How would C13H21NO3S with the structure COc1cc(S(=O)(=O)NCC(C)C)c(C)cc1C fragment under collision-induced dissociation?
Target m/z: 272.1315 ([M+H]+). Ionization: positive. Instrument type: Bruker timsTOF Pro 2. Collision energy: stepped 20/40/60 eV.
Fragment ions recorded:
199.043  8, 135.081  100
120.057  8, 105.071  12
103.055  12, 91.055  29
79.055  8, 77.039  12
